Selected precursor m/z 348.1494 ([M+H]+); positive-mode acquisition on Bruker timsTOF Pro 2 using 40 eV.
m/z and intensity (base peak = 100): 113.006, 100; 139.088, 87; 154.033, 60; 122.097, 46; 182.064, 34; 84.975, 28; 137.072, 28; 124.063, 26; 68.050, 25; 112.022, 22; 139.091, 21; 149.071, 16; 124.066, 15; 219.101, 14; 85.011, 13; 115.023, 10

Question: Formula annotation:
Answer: C16H21N5O2S
Question: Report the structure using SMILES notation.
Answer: CCc1nnsc1C(=O)N1CCC(Oc2cccnc2N(C)C)C1
